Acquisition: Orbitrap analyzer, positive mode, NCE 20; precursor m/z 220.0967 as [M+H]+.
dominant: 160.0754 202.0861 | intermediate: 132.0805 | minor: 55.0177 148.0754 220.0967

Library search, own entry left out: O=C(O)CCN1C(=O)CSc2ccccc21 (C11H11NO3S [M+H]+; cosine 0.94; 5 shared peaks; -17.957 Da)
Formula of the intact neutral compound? C12H13NO3
Which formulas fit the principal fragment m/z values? 202.0861 C12H12NO2+; 160.0754 C10H10NO+; 132.0805 C9H10N+
Candidate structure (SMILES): O=C(O)CCN1C(=O)CCc2ccccc21
